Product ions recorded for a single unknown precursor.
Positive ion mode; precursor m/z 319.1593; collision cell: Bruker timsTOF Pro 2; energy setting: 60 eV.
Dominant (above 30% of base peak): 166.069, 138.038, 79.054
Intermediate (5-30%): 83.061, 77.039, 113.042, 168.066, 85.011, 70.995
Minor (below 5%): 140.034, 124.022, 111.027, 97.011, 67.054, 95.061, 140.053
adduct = [M+H]+
neutral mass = 318.1514
precursor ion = C16H23N4OS+
fragments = 166.069 C9H12NS+; 138.038 C7H8NS+; 124.022 C6H6NS+; 83.061 C4H7N2+
formula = C16H22N4OS
rdbe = 8
groups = amide, pyrazole, thiazole
smiles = Cc1cnn(CCC(=O)NC(C)c2nc3c(s2)CCCC3)c1
